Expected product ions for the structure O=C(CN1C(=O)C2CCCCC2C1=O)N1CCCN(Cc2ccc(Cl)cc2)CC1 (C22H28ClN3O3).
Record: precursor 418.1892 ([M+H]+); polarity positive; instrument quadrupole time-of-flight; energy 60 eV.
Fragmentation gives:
ABUNDANT: m/z 125.0159
LESS ABUNDANT: m/z 166.0872, 89.0398
LOW ABUNDANCE: m/z 99.0004
